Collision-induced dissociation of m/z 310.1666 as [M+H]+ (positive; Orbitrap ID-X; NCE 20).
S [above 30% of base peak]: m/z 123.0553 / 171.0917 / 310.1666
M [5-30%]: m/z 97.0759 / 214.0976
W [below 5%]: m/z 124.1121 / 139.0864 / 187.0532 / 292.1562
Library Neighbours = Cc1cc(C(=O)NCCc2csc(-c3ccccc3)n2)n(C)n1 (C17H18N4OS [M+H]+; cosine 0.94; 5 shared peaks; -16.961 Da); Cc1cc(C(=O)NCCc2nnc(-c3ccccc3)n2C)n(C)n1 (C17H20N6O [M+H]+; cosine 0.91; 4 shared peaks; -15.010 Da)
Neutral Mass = 309.1590
Candidate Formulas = C17H19N5O (+1.2 ppm), C13H24FNO6 (+1.8 ppm), C15H24N3O2P (-4.2 ppm); 10 CHNOPSFCl formulas within 5 ppm
Formula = C17H19N5O
Fragments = 214.0976 C12H12N3O+; 171.0917 C11H11N2+; 123.0553 C6H7N2O+
Smiles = Cc1cc(C(=O)NCCc2ccn(-c3ccccc3)n2)n(C)n1
